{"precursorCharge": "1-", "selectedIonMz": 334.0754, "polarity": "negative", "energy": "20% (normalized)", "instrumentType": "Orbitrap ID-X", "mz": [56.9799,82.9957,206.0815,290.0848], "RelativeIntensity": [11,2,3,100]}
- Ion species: [M-H]-
- Based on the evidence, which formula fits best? C16H17NO5S
- Main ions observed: 290.0848 C15H16NO3S-; 206.0815 C11H12NO3-
- Which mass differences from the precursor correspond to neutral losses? CO2 (carbon dioxide) to 290.0848
- In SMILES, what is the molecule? C(=O)(O)c1ccc(C(=O)N(C)Cc2ccc(OC)cc2OC)s1
- Known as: 5-{[(2,4-dimethoxyphenyl)methyl](methyl)carbamoyl}thiophene-2-carboxylic acid
